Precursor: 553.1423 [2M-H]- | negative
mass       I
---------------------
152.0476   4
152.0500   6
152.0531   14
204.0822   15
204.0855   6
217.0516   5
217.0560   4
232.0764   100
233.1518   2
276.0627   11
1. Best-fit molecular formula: C14H12FNO4
2. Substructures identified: carboxylic acid, amide, benzene ring, furan, aryl fluoride
3. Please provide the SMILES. Cc1cc(F)cc(C(=O)NCc2ccc(C(=O)O)o2)c1
4. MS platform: Bruker timsTOF Pro 2
5. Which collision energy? 40 eV
6. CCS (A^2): 226.0
